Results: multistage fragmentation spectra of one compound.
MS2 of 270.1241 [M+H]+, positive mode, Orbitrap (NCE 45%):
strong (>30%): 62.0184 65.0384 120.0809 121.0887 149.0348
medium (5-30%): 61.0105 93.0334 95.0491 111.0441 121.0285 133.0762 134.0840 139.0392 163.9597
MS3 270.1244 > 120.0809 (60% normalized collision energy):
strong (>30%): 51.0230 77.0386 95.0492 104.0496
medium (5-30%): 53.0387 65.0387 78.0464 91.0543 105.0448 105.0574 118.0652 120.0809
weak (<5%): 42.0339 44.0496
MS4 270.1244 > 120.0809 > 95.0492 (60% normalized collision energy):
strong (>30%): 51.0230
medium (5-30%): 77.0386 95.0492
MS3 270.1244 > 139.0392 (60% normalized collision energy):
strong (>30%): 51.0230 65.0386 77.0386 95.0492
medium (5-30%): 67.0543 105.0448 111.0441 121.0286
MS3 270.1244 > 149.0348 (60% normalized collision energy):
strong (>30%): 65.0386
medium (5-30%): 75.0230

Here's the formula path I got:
C15H16N3O2+ -(C7H6N2O2)-> C8H10N+
C15H16N3O2+ -(C8H11N)-> C7H5N2O2+
{"formula": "C15H15N3O2", "smiles": "c1cc(C(=O)O)ccc1N=Nc1ccc(N(C)C)cc1"}
